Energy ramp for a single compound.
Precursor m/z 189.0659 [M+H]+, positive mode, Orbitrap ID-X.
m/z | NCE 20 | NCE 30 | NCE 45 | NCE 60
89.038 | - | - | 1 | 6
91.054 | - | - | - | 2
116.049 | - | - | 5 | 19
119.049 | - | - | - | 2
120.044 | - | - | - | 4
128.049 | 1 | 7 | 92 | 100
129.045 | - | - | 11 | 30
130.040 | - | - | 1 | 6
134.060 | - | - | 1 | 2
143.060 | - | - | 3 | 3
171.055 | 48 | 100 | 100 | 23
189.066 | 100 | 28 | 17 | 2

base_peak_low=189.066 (C10H9N2O2+); base_peak_high=128.049 (C9H6N+)
FRAGMENTS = 171.055 C10H7N2O+; 128.049 C9H6N+
FORMULA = C10H8N2O2
SMILES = Nc1c(C(=O)O)cnc2ccccc12
NAME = 4-aminoquinoline-3-carboxylic Acid
